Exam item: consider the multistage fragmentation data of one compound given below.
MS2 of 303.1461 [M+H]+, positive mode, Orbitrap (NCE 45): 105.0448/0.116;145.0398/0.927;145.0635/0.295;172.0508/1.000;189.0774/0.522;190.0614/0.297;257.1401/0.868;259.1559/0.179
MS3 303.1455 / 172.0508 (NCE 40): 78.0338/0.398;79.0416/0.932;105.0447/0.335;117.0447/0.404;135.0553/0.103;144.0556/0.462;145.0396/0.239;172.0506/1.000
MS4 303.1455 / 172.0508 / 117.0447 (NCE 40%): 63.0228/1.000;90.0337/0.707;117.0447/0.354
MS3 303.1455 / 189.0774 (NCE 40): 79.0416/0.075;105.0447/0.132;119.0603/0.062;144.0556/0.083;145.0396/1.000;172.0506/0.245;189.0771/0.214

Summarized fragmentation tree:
C15H19N4O3+, minus C6H13NO2 gives C9H6N3O+, minus C2HNO gives C7H5N2+
C15H19N4O3+, minus C6H10O2 gives C9H9N4O+
1. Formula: C15H18N4O3
2. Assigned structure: CCC(C)C(NC(=O)c1cnn(-c2cccnc2)c1)C(=O)O
3. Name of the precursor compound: (2S,3S)-3-methyl-2-{[1-(pyridin-3-yl)-1H-pyrazol-4-yl]formamido}pentanoic acid
